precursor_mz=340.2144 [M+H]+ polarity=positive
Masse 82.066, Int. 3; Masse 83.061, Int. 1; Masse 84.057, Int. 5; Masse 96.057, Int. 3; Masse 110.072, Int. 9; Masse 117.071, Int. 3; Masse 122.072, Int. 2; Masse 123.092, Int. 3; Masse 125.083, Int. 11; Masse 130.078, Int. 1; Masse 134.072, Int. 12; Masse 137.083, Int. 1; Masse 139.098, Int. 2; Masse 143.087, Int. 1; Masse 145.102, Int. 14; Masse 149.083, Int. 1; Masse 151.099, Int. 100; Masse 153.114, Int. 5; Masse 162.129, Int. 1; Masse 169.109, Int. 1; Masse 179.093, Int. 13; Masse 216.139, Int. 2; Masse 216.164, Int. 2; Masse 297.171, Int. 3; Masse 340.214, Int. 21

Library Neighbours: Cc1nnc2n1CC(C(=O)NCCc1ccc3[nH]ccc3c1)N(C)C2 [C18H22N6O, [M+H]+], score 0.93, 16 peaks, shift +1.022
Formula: C19H25N5O
Precursor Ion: C19H26N5O+
Fragments: 179.093 C8H11N4O+; 151.099 C7H11N4+; 145.102 C11H13+; 134.072 C7H8N3+; 125.083 C5H9N4+
Smiles: Cc1nnc2n1CC(C(=O)NCC1(C)Cc3ccccc3C1)N(C)C2
Instrument: Bruker timsTOF Pro 2
Collision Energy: 40 eV
Ccs: 177.9
